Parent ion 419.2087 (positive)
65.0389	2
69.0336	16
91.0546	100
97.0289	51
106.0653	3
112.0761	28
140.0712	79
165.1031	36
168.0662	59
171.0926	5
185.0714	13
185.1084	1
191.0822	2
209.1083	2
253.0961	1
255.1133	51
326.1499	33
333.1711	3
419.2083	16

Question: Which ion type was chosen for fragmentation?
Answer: [M+H]+
Question: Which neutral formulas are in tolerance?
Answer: C24H26N4O3 (+2.2 ppm), C13H26N10O6 (-5.4 ppm), C17H23FN10O2 (+5.9 ppm), C29H26N2O (-7.4 ppm); 124 CHNOPSFCl formulas within 10 ppm
Question: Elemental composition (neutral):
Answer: C24H26N4O3
Question: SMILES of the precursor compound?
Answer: CN(CC(=O)Nc1ccccc1)C(=O)C1CCOC1c1cnn(Cc2ccccc2)c1
Question: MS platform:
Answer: Bruker timsTOF Pro 2
Question: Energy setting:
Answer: 20/40/60 eV combined
Question: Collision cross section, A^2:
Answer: 199.7
